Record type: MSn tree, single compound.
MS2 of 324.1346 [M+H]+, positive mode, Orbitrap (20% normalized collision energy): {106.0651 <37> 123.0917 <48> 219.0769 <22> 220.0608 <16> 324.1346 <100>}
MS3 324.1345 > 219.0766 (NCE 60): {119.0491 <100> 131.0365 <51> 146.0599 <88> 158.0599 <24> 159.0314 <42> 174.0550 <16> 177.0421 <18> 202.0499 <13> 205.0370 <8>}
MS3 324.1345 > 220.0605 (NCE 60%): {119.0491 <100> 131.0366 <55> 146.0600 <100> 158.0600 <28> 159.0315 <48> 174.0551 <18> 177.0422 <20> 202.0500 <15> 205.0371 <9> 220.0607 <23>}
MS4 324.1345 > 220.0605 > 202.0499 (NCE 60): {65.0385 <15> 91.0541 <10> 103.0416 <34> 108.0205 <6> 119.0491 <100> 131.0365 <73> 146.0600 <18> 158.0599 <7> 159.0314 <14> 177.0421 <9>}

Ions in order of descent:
C18H18N3O3+ -(C7H7N)-> C11H11N2O3+
{"formula": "C18H17N3O3", "smiles": "COc1ccc2c(=O)c(C(=O)NCCc3ccccn3)c[nH]c2c1"}
